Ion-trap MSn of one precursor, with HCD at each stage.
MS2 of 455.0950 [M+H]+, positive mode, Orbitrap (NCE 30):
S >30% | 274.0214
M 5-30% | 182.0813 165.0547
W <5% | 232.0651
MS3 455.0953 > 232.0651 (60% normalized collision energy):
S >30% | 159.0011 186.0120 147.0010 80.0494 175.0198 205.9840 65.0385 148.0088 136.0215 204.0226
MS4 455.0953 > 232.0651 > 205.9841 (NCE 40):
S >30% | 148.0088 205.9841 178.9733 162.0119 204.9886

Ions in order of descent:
C20H19N6O3S2+ -(C10H9NO3S)-> C10H10N5S+
1. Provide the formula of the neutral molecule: C20H18N6O3S2
2. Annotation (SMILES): COc1cccc(OC)c1C(=O)NC(=S)Nc1cccc(-c2nn3c(C)nnc3s2)c1
3. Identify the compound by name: 2,6-dimethoxy-N-{[3-(3-methyl[1,2,4]triazolo[3,4-b][1,3,4]thiadiazol-6-yl)phenyl]carbamothioyl}benzamide
